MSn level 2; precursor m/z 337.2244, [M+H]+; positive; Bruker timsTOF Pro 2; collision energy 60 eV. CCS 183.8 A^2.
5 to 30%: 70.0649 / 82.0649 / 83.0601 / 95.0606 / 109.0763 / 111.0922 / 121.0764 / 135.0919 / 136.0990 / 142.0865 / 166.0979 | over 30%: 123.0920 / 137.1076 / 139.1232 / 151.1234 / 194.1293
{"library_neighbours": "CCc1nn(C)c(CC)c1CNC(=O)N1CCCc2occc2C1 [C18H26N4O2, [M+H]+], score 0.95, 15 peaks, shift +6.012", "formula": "C17H28N4O3", "smiles": "CCc1nn(C)c(CC)c1CNC(=O)N1CCCC(C(=O)OC)C1"}
